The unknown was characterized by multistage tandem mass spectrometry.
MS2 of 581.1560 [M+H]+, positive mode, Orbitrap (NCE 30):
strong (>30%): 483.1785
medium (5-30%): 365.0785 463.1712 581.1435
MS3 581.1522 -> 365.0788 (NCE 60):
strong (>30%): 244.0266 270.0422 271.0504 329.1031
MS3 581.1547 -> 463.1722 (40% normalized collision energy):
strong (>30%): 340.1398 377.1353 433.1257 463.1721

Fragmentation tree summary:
C23H27FN6O9P+ -(FH4O4P)-> C23H23N6O5+
- Which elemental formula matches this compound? C23H26FN6O9P
- Identify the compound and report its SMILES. COc1cc(Nc2ncc(F)c(Nc3ccc4c(n3)N(COP(=O)(O)O)C(=O)C(C)(C)O4)n2)cc(OC)c1OC
- Identify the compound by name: Fostamatinib
